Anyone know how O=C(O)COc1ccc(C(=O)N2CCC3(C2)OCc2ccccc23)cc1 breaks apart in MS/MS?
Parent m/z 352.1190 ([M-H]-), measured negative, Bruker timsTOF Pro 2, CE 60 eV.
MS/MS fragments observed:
92.028 100% [C6H4O-] / 117.070 27% [C9H9-] / 120.022 27% [C7H4O2-] / 121.028 24% [C7H5O2-] / 144.082 22% [C10H10N-] / 156.081 23% [C11H10N-] / 172.077 48% [C11H10NO-] / 294.114 40% [C18H16NO3-]
